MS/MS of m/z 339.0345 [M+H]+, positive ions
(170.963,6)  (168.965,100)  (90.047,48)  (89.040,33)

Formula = C14H15BrN2O3
Rdbe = 8
Smiles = Cc1conc1CN(CC(=O)O)Cc1cccc(Br)c1
Name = 2-{[(3-bromophenyl)methyl][(4-methyl-1,2-oxazol-3-yl)methyl]amino}acetic acid
Instrument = Bruker timsTOF Pro 2
Collision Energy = 60 eV
Ccs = 168.4
